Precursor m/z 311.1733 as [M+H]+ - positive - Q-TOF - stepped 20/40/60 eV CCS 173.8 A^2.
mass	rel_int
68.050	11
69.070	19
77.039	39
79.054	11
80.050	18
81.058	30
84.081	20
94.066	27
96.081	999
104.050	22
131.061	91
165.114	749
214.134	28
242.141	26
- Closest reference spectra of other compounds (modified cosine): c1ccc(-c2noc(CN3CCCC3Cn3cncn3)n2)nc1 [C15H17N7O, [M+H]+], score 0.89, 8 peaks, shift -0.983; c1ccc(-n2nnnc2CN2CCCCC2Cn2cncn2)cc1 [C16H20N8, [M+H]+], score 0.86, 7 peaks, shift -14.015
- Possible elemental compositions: C15H18N8 (+1.9 ppm), C14H23ClN6 (-4.0 ppm), C9H20F2N8O2 (-5.5 ppm); 25 CHNOPSFCl formulas within 10 ppm
- So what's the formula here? C15H18N8
- Fragmentation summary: 165.114 C8H13N4+, 96.081 C6H10N+, 77.039 C6H5+
- Groups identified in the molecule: tertiary amine, benzene ring, pyrrolidine
- Can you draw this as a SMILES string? c1ccc(-n2nnnc2CN2CCCC2Cn2cncn2)cc1
